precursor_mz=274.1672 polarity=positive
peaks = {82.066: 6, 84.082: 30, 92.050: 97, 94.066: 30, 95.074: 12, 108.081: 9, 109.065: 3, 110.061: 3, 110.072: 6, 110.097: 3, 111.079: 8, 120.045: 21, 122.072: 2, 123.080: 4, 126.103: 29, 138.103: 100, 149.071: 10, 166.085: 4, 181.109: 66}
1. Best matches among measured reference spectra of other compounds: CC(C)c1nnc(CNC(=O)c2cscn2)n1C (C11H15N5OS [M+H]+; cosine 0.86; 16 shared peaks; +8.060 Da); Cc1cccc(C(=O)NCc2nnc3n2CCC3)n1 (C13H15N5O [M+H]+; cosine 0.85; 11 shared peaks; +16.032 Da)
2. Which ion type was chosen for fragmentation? [M+H]+
3. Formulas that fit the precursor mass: C11H20FN5O2 (-0.7 ppm), C6H21ClFN9 (+2.5 ppm), C14H19N5O (+3.5 ppm), C9H19F4N5 (+8.3 ppm), C11H23N5OS (-8.8 ppm); 10 CHNOPSFCl formulas within 10 ppm
4. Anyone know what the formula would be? C14H19N5O
5. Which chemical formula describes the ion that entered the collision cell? C14H20N5O+
6. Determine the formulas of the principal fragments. 181.109 C8H13N4O+, 138.103 C7H12N3+, 92.050 C6H6N+
7. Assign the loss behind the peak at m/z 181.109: C6H7N
8. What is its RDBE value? 8
9. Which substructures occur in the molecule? amide; pyridine
10. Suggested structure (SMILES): Cc1cccc(C(=O)NCc2nnc(C(C)C)n2C)n1
11. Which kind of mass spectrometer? Bruker timsTOF Pro 2
12. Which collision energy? 40 eV
13. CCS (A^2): 169.5
